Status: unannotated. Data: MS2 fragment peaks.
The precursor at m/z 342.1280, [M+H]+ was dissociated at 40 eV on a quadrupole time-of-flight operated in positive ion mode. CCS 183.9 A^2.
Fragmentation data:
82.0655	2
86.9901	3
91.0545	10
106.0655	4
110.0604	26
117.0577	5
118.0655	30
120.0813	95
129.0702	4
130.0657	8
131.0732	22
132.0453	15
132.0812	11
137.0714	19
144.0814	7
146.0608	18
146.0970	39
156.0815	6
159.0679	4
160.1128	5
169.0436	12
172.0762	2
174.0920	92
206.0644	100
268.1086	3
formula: C18H19N3O2S
smiles: Cc1ccc(N2CCC(Sc3nc(=O)ccn3C3CC3)C2=O)cc1
